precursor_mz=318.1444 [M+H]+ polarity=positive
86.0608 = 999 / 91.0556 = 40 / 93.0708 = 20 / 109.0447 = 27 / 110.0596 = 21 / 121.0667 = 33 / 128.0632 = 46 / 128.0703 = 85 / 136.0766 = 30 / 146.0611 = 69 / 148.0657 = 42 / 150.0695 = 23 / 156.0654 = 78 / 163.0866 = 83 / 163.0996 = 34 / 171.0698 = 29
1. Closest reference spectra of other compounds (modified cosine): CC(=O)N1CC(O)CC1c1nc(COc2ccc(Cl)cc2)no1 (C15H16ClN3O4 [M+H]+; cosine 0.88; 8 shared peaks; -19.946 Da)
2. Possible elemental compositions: C14H21F2N3OS (-0.7 ppm), C16H19N3O4 (-1.4 ppm), C9H16FN9O3 (+3.5 ppm); 41 CHNOPSFCl formulas within 10 ppm
3. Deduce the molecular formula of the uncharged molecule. C16H19N3O4
4. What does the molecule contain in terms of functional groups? amide; alcohol; benzene ring; pyrrolidine
5. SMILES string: CC(=O)N1CC(O)CC1c1nc(COc2ccccc2C)no1
6. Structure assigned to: 1-[(2R,4S)-4-hydroxy-2-{3-[(2-methylphenoxy)methyl]-1,2,4-oxadiazol-5-yl}pyrrolidin-1-yl]ethan-1-one
7. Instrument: Bruker timsTOF Pro 2
8. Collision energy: 40 eV
9. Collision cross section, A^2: 243.7
